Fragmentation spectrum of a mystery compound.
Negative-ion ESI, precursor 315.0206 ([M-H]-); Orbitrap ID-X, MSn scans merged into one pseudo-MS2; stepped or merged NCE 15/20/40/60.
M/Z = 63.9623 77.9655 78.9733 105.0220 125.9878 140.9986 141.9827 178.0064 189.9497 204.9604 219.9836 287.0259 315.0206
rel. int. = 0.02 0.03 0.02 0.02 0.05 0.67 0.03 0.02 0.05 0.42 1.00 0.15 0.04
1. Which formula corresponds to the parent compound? C12H13ClN2O4S
2. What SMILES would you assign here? COc1ccc(S(=O)(=O)NCCc2cnoc2)cc1Cl
